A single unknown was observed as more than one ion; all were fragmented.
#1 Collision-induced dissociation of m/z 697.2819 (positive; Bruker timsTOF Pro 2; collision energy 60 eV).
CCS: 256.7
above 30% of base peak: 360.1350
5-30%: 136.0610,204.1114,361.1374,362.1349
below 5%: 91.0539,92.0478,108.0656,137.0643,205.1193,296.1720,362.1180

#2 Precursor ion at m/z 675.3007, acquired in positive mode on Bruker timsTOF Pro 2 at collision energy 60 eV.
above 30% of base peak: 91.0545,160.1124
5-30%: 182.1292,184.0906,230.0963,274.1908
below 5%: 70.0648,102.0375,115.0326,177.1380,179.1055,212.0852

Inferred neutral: 337.1463 from 697.2819 as [2M+Na]+, 337.1467 from 675.3007 as [2M+H]+
Suggest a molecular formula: C16H23N3O3S. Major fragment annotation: from the [2M+H]+ precursor, 182.1292 C9H16N3O+; 91.0545 C7H7+. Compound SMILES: O=C(C1CCCN1S(=O)(=O)Cc1ccccc1)N1CCNCC1. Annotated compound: 1-(1-phenylmethanesulfonylpyrrolidine-2-carbonyl)piperazine.
